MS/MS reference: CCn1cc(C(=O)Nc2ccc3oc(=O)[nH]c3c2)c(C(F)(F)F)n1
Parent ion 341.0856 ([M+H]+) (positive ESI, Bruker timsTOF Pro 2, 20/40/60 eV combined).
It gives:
301.074 100; 321.080 84; 163.012 39; 106.030 27; 341.086 25; 273.042 21; 191.044 15; 273.079 14; 78.035 14; 134.025 11; 278.074 8; 253.036 6
CCS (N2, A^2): 175.5
